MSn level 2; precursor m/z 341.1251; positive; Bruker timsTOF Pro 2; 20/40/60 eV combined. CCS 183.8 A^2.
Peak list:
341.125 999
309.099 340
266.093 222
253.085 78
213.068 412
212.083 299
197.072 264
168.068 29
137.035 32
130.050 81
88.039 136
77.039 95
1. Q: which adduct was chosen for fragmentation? [M+H]+
2. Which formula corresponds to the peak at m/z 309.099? C16H13N4O3+
3. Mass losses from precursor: CH4O (methanol) to 309.099
4. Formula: C17H16N4O4
5. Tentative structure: O(C)C(=O)NCCc1nc(-c2ccc(Oc3ccccc3)nc2)no1
6. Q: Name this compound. methyl N-{2-[3-(6-phenoxypyridin-3-yl)-1,2,4-oxadiazol-5-yl]ethyl}carbamate
